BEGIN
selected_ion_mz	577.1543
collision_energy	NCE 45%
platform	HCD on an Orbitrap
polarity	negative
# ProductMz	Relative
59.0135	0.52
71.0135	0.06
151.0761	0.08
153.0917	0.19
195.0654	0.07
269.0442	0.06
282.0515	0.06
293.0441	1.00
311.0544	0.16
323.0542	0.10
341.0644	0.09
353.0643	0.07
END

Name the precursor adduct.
[M-H]-
Neutral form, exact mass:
578.1636
Proposed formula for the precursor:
C27H29O14-
Which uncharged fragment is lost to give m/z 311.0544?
C10H18O8
What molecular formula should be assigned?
C27H30O14
Is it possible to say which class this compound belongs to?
Flavonoid glycosides
What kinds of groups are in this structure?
phenol; alcohol; glycoside; benzene ring
Candidate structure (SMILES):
CC1OC(OC2C(c3c(O)cc4oc(-c5ccc(O)cc5)cc(=O)c4c3O)OC(CO)C(O)C2O)C(O)C(O)C1O
What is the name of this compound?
isovitexin 2''-O-rhamnoside
